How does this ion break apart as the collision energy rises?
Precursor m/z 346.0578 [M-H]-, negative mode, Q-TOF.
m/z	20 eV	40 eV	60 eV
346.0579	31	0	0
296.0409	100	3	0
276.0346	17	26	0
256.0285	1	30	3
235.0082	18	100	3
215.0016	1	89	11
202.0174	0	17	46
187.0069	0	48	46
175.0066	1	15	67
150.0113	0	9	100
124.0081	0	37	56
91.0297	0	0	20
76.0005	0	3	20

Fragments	296.0409 C13H9ClF2N3O-; 276.0346 C13H8ClFN3O-; 215.0016 C11H4ClN2O-; 202.0174 C10H5ClN3-; 187.0069 C10H4ClN2-; 175.0066 C9H4ClN2-; 91.0297 C5H3N2-; 76.0005 C2F2N-
Formula	C14H13ClF3N3O2
Smiles	c1(C(=O)NC(CO)C(F)(F)F)cn(-c2ccc(Cl)cc2)nc1C
